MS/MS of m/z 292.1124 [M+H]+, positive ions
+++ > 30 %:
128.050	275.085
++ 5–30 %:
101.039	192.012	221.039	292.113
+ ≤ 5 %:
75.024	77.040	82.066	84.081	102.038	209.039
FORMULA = C14H17N3O2S
FRAGMENTS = 275.085 C14H15N2O2S+, 221.039 C10H9N2O2S+, 192.012 C9H6NO2S+, 128.050 C9H6N+, 84.081 C5H10N+
NEUTRAL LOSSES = H3N (ammonia) to 275.085
DIAGNOSTIC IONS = 77.040 = phenyl
RDBE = 8
SMILES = NCC1CCCN1S(=O)(=O)c1cccc2ncccc12
INSTRUMENT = Bruker timsTOF Pro 2
COLLISION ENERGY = 20/40/60 eV combined
